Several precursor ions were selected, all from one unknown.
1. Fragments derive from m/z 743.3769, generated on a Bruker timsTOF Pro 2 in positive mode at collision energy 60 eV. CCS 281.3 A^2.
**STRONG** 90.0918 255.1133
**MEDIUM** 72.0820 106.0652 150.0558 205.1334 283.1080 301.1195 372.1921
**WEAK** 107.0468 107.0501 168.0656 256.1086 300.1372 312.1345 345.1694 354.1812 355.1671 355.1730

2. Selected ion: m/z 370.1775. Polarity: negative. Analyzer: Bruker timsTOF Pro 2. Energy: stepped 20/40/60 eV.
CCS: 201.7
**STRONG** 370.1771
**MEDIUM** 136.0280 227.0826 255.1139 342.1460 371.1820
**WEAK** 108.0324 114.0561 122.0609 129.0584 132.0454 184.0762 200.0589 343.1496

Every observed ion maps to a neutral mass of 371.1848 from 743.3769 as [2M+H]+; 371.1848 from 370.1775 as [M-H]-.
Q: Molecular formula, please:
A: C20H25N3O4
Q: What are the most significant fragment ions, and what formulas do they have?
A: from the [M-H]- precursor, 342.1460 C18H20N3O4-; 255.1139 C15H15N2O2-; 227.0826 C13H11N2O2-; 136.0280 C6H4N2O2-; 129.0584 C9H7N-
Q: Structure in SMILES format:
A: CCC(CO)NC(=O)Cc1ccc(NC(=O)c2coc(C3CCC3)n2)cc1
Q: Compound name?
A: 2-cyclobutyl-N-(4-{[(1-hydroxybutan-2-yl)carbamoyl]methyl}phenyl)-1,3-oxazole-4-carboxamide
